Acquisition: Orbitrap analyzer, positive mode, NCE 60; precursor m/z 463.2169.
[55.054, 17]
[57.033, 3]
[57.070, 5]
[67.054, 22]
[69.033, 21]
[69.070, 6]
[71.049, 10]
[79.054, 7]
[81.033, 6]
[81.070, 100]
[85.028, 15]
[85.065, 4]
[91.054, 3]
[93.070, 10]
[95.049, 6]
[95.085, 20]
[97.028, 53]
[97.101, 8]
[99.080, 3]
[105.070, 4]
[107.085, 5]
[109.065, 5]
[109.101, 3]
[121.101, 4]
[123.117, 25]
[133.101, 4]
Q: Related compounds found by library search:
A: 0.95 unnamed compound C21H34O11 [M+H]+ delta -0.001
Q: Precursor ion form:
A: [M+H]+
Q: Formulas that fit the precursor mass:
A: C21H34O11 (-1.1 ppm), C22H39Cl2F3S (-1.2 ppm), C26H36ClO3P (+1.2 ppm), C23H28F2N4O4 (+3.8 ppm), C21H30F4N4OS (+4.3 ppm); 98 CHNOPSFCl formulas within 5 ppm
Q: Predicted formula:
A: C21H34O11
Q: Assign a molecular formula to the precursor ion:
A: C21H35O11+
Q: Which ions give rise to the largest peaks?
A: 69.070 C5H9+, 57.070 C4H9+, 57.033 C3H5O+
Q: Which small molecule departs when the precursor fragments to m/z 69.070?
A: C16H26O11
